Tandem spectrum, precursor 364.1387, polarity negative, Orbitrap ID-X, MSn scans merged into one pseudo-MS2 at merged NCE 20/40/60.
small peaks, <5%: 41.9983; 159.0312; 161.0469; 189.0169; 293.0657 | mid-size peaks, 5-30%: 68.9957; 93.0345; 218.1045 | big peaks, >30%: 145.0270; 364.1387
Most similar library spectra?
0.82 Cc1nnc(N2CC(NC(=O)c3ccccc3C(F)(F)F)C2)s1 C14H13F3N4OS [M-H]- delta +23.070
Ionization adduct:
[M-H]-
Possible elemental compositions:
C13H23F4NO6 (-0.5 ppm), C17H18F3N5O (-1.0 ppm), C20H17F2N5 (+2.1 ppm), C13H25FN5O2PS (+2.5 ppm), C13H27Cl2F2N3O2 (+3.1 ppm); 35 CHNOPSFCl formulas within 5 ppm
Predicted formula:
C17H18F3N5O
MS2 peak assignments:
218.1045 C10H12N5O-, 145.0270 C7H4F3-, 68.9957 CF3-, 41.9983 CNO-
Do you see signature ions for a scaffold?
41.9983 = cyanate
2D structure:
C(F)(F)(F)c1ccc(C(=O)Nc2cnc(N3CCN(C)CC3)nc2)cc1
